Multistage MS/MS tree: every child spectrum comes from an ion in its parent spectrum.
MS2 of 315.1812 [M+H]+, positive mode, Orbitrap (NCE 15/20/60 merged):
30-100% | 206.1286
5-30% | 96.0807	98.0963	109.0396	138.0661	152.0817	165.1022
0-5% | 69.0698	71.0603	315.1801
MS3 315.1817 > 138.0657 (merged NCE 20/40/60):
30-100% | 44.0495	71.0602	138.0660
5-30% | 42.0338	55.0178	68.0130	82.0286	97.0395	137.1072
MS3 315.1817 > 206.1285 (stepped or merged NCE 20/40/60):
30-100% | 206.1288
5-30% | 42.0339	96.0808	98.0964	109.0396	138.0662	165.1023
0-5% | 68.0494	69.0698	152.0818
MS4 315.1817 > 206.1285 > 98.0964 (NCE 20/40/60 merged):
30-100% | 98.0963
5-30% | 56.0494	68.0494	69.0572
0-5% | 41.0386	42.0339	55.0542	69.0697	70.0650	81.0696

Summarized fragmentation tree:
C17H23N4O2+ -(C11H15NO)-> C6H8N3O+
C17H23N4O2+ -(C6H7NO)-> C11H16N3O+ -(C5H4N2O)-> C6H12N+
FORMULA	C17H22N4O2
SMILES	Cc1cccnc1OCC1CCN(c2cc(=O)n(C)cn2)CC1
